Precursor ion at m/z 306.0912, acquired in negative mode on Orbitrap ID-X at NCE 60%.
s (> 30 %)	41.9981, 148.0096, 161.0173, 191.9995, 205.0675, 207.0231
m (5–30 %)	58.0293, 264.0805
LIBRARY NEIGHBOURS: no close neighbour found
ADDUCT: [M-H]-
FORMULA: C14H17N3O3S
SMILES: COC(=O)c1cnc(NCCCNC(C)=O)c2ccsc12
